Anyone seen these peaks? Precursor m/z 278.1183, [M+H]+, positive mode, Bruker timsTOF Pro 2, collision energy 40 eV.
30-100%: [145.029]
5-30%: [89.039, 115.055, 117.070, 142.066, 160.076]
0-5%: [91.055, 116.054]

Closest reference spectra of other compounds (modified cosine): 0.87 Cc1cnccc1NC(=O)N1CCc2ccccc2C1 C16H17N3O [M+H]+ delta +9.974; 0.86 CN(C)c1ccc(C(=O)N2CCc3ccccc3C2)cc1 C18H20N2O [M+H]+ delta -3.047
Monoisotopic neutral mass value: 277.1103
Possible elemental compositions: C15H16FNO3 (-1.4 ppm), C18H15NO2 (+2.7 ppm), C13H15F4NO (+7.4 ppm), C11H12FN7O (+8.3 ppm); 23 CHNOPSFCl formulas within 10 ppm
Which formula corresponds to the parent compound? C18H15NO2
Top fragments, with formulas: 160.076 C10H10NO+, 145.029 C9H5O2+, 142.066 C10H8N+, 117.070 C9H9+, 115.055 C9H7+, 89.039 C7H5+
Q: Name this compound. 2-(1-benzofuran-2-carbonyl)-1,2,3,4-tetrahydroisoquinoline
Identify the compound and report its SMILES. O=C(c1cc2ccccc2o1)N1CCc2ccccc2C1
